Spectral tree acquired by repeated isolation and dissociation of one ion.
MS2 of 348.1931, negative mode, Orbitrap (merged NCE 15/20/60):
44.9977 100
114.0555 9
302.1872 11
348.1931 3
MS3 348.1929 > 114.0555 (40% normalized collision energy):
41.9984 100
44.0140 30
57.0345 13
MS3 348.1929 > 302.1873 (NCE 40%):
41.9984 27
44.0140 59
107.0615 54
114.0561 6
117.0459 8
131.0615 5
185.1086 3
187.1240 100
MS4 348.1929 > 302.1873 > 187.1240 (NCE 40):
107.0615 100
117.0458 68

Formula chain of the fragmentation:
C18H26N3O4- -(C13H18N2O2)-> C5H8NO2-
C18H26N3O4- -(CH2O2)-> C17H24N3O2- -(C5H9NO2)-> C12H15N2-
{"adduct": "[M+HCOO]-", "formula": "C17H25N3O2", "smiles": "c1cccc(N2CC3CCC2C3)c1NC(=O)NCCC(C)O"}
